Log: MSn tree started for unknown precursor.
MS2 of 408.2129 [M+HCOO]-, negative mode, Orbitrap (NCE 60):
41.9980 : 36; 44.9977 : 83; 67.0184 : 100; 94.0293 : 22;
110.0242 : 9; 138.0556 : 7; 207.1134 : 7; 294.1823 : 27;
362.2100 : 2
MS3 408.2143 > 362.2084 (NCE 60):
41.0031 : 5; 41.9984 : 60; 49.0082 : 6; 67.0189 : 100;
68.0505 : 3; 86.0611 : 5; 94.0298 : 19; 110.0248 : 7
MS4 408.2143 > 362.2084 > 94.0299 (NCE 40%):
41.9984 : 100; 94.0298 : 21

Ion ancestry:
C20H30N3O6- -(CH2O2)-> C19H28N3O4- -(C14H24N2O3)-> C5H4NO-
1. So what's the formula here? C19H29N3O4
2. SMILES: CC(NC(=O)c1ccoc1)C(=O)NCC1(N2CCOCC2)CCCCC1
